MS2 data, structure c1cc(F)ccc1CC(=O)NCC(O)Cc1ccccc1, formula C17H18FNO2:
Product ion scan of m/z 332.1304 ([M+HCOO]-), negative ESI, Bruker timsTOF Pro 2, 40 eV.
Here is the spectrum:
STRONG [>30%]: 194.0619 [C10H9FNO2-] 176.0515 [C10H7FNO-] 135.0252 [C8H4FO-] 109.0456 [C7H6F-] 84.0101. MEDIUM [5-30%]: 148.0772 [C9H10NO-] 134.0389 91.0545 [C7H7-].
